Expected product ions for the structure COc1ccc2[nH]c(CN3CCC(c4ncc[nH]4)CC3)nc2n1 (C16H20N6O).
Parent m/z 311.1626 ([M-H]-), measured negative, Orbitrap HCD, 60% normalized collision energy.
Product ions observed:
m/z 93.045 49; 106.053 20; 146.035 107; 147.043 113; 148.087 167; 150.103 1000; 160.051 31; 174.054 26; 187.062 30.
